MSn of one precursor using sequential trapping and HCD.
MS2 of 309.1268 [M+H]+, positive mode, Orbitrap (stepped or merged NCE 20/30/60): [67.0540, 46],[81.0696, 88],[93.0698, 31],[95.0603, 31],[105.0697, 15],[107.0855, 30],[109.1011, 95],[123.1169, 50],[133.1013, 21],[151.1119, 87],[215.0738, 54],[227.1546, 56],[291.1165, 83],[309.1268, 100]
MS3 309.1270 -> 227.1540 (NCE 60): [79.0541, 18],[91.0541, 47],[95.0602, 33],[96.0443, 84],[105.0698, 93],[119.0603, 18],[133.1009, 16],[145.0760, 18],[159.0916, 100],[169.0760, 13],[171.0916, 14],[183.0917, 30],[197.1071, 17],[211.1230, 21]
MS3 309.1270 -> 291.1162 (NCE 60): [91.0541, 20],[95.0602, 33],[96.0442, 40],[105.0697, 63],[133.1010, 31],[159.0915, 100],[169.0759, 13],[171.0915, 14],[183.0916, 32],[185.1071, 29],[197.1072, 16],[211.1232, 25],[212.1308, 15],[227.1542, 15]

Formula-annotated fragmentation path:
C15H21N2O3S+ -(H2O)-> C15H19N2O2S+
Which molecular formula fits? C15H20N2O3S
Putative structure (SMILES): CC1(C)C2CCC1(CS(=O)(=O)Nc1ccccn1)C(=O)C2
